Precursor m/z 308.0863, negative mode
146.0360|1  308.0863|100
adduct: [M-H]-
formula: C17H15N3OS
name: N-[4-(3,4-dimethylphenyl)-1,3-thiazol-2-yl]pyridine-4-carboxamide
smiles: Cc1ccc(-c2csc(NC(=O)c3ccncc3)n2)cc1C
instrument: Orbitrap ID-X
collision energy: NCE 20%
